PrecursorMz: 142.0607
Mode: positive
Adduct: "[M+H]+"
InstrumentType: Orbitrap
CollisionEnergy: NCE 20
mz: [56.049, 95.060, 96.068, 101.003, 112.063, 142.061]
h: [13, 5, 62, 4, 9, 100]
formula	C5H7N3O2
groups	nitro; imidazole
name	dimetridazole
smiles	Cc1ncc([N+](=O)[O-])n1C
